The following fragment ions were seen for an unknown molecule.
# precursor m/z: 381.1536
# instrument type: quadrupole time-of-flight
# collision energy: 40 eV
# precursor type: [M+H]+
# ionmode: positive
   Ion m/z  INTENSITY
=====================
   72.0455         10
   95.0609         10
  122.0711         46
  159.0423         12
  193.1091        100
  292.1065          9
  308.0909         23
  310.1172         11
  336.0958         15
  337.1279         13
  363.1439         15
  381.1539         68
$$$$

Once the [M+H]+ adduct is accounted for, M = 381.1536 - 1.0073 = 380.1463 Da.
Of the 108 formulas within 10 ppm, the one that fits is C18H19F3N4O2 (+0.8 ppm, RDBE 10).
Annotated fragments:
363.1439 C18H18F3N4O+, loss of water (H2O)
337.1279 C16H16F3N4O+, loss of C2H4O
336.0958 C16H13F3N3O2+, loss of dimethylamine or ethylamine (C2H7N)
310.1172 C15H15F3N3O+, loss of C3H5NO
159.0423 C8H6F3+, loss of C10H14N4O2
122.0711 C6H8N3+, loss of C12H12F3NO2
72.0455 C3H6NO+, loss of C15H14F3N3O
Substructures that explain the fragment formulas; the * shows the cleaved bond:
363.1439 *CCN(CC(*)c1cccc(C(F)(F)F)c1)c1ccc(C(=O)NCC)nn1
337.1279 *C(CN(*)c1ccc(C(=O)NCC)nn1)c1cccc(C(F)(F)F)c1
336.0958 *C(=O)c1ccc(N2CCOC(c3cccc(C(F)(F)F)c3)C2)nn1
310.1172 *c1ccc(N2CCOC(c3cccc(C(F)(F)F)c3)C2)nn1
Structure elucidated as CCNC(=O)c1ccc(N2CCOC(c3cccc(C(F)(F)F)c3)C2)nn1; its formula is C18H19F3N4O2.
